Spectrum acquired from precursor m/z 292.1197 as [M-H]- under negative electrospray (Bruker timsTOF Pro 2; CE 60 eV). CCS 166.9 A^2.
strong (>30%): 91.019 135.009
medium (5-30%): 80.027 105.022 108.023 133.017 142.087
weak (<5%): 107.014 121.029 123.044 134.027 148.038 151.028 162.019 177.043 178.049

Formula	C15H19NO5
Smiles	COc1ccc(C(=O)N2CC(C(=O)O)CCC2C)c(O)c1
